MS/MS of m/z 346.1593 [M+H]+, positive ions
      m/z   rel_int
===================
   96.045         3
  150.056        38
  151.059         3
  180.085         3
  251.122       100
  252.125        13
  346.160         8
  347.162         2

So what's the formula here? C18H23N3O2S. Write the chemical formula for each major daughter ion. 251.122 C13H19N2OS+; 150.056 C8H8NO2+. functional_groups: amide, pyridine, piperidine, thiazole. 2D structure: CCc1csc(C2CCCN(C(=O)CCn3ccccc3=O)C2)n1. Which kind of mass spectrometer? Bruker timsTOF Pro 2. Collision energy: 20 eV. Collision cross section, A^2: 173.5.
